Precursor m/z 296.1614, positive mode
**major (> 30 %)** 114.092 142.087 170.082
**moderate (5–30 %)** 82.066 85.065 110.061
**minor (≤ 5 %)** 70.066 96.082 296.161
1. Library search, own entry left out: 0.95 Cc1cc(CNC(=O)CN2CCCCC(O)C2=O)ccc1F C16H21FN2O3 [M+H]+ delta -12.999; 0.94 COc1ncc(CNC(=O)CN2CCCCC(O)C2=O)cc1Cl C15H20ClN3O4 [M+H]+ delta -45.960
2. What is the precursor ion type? [M+H]+
3. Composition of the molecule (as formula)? C14H21N3O4
4. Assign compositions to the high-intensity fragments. 170.082 C8H12NO3+, 142.087 C7H12NO2+, 114.092 C6H12NO+, 110.061 C6H8NO+, 85.065 C5H9O+, 82.066 C5H8N+
5. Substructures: amide; lactam; alcohol
6. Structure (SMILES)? CCc1ncc(CNC(=O)CN2CCCCC(O)C2=O)o1
7. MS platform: Bruker timsTOF Pro 2
8. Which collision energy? 20/40/60 eV combined
9. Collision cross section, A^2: 163.9
